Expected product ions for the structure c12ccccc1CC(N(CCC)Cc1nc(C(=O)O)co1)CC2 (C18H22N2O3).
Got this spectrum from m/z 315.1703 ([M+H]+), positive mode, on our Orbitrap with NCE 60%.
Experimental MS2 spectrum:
[
131.0851   100;
91.0538   28;
72.0804   8;
129.0695   7;
116.0617   4
]
